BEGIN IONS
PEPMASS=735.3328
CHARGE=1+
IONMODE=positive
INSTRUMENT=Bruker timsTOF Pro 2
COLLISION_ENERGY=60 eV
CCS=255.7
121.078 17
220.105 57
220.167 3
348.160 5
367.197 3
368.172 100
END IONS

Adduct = [2M+H]+
Formula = C17H20F3N5O
Precursor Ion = C34H41F6N10O2+
Smiles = O=C(C1CCc2[nH]ncc2C1)N1CCCC(c2cc(C(F)(F)F)[nH]n2)C1
